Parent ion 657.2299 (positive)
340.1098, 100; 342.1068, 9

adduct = [2M+Na]+
formula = C16H19N3O2S
instrument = Bruker timsTOF Pro 2
collision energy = 40 eV
ccs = 259.6
